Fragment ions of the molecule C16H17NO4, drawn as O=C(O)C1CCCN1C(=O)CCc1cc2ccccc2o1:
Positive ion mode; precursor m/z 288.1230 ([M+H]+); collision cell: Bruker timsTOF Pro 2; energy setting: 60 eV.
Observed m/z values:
    70.0653[12] [C4H8N+]
    77.0388[12] [C6H5+]
    102.0467[3] [C8H6+]
    103.0546[14] [C8H7+]
    105.0337[3] [C7H5O+]
    117.0697[2] [C9H9+]
    131.0498[100] [C9H7O+]
Collision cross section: 165.1
